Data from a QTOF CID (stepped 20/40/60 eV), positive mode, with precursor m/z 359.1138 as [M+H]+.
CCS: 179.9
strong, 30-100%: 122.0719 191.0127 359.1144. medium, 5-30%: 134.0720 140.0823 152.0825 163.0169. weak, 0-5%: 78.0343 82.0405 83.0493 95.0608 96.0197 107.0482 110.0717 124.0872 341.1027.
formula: C15H14F4N4O2
smiles: O=C(NCC1CCOC1c1ncn[nH]1)c1ccc(F)c(C(F)(F)F)c1
